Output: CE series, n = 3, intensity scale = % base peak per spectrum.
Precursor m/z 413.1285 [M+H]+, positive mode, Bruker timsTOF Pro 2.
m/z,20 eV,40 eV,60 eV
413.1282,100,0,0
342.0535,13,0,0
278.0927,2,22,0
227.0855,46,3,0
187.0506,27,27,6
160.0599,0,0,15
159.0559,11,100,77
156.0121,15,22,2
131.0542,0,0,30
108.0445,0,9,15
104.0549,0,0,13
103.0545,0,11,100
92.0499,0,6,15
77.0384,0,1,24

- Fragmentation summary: 342.0535 C16H12N3O4S+; 278.0927 C16H12N3O2+; 187.0506 C10H7N2O2+; 159.0559 C9H7N2O+; 156.0121 C6H6NO2S+; 92.0499 C6H6N+; 77.0384 C6H5+
- Chemical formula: C20H20N4O4S
- Proposed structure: O=C(Cc1n[nH]c(=O)c2ccccc12)Nc1ccc(S(=O)(=O)N2CCCC2)cc1
